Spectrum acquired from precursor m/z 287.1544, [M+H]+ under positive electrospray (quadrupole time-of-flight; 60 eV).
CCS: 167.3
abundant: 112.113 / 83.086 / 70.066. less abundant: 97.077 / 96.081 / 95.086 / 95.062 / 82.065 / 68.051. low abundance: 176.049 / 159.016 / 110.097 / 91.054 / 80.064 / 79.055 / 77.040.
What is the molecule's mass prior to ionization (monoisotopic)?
286.1463
Write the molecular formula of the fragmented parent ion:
C12H23N4O2S+
Which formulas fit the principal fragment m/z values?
112.113 C7H14N+, 83.086 C6H11+, 70.066 C4H8N+
m/z 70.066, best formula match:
C4H8N+
What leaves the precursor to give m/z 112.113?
C5H9N3O2S
Molecular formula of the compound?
C12H22N4O2S
Ring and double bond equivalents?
4
Detected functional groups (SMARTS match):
secondary amine, sulfonamide, piperidine, pyrazole
Structure, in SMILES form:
Cc1cnn(C)c1S(=O)(=O)NC1CCNCC1(C)C
